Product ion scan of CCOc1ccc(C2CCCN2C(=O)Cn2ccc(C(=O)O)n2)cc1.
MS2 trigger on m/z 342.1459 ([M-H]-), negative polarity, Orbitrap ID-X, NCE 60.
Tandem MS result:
- INTENSE [30-100%]: 52.0187 [C3H2N-], 67.0296 [C3H3N2-], 93.0340 [C6H5O-], 107.0250 [C5H3N2O-], 133.0528
